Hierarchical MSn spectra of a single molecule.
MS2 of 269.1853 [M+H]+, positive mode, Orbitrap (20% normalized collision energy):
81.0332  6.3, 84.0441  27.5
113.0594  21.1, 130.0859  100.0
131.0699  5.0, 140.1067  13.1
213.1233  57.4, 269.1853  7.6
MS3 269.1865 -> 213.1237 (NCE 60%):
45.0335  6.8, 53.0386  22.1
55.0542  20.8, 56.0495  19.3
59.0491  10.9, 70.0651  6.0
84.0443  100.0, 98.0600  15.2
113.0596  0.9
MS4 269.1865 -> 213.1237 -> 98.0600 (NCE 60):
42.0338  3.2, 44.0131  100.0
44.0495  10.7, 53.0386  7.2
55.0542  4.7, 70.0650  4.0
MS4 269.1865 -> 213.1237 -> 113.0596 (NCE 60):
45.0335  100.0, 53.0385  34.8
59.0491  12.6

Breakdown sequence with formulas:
C14H25N2O3+ -(C4H8)-> C10H17N2O3+ -(C5H9NO2)-> C5H8NO+
C14H25N2O3+ -(C4H8)-> C10H17N2O3+ -(C4H8N2O)-> C6H9O2+
{"formula": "C14H24N2O3", "smiles": "COCC1(C(=O)NC2CC(=O)N(C(C)(C)C)C2)CC1"}
